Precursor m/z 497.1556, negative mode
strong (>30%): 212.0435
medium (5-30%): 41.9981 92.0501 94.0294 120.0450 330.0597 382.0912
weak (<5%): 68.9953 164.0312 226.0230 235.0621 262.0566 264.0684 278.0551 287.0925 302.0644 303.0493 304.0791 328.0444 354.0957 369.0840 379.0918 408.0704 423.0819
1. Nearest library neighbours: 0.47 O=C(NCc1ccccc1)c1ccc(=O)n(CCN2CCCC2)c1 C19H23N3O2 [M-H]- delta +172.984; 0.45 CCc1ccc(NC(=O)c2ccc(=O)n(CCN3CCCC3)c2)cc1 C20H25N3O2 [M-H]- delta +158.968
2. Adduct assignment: [M-H]-
3. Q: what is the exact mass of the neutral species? 498.1627
4. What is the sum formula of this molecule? C24H21F3N6O3
5. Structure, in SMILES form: CCOCCn1cc(C(=O)Nc2ccc(-n3nc(-c4cccnc4)cc3C(F)(F)F)cn2)ccc1=O
6. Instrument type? Orbitrap ID-X
7. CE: NCE 60
